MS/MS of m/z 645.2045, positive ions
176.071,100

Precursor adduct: [2M+H]+. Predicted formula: C15H18N2O4S. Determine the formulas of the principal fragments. 176.071 C10H10NO2+. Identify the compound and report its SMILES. N(C(=O)c1ccc(CNC(C)=O)cc1)C1(C(=O)O)CCSC1. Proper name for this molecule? 3-[4-(acetamidomethyl)benzamido]thiolane-3-carboxylic acid. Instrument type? Bruker timsTOF Pro 2. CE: 60 eV. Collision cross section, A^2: 247.2.
